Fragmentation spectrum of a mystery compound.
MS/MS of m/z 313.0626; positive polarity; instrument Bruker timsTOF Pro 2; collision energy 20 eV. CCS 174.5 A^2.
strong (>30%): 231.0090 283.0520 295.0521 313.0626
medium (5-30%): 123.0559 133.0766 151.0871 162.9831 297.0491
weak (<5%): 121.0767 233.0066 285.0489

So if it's [M+H]+, the molecule itself is 313.0626 - 1.0073 = 312.0553 Da.
Entry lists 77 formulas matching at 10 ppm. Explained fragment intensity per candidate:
C9H9FN8O2S 0.0 ppm, 93%
C11H12F4N2O2S -0.8 ppm, 93%
C13H14Cl2N4O +2.7 ppm, 93%
Tie-break: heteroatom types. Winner C13H14Cl2N4O (+2.7 ppm, RDBE 8); runner-up C9H9FN8O2S needs more element kinds.
MS2 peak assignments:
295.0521 C13H13Cl2N4+, loss of water (H2O)
283.0520 C12H13Cl2N4+, loss of formaldehyde (CH2O)
231.0090 C9H9Cl2N2O+, loss of C4H6N2
151.0871 C8H11N2O+, loss of C5H4Cl2N2
133.0766 C8H9N2+, loss of C5H6Cl2N2O
Assign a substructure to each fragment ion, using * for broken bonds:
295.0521 *CCC(Nc1ncc(Cl)cc1Cl)C(*)c1cnn(C)c1
283.0520 *CC(Nc1ncc(Cl)cc1Cl)C(*)c1cnn(C)c1
231.0090 *C1OCCC1Nc1ncc(Cl)cc1Cl
151.0871 *C1CCOC1c1cnn(C)c1
Candidate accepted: Cn1cc(C2OCCC2Nc2ncc(Cl)cc2Cl)cn1, C13H14Cl2N4O.
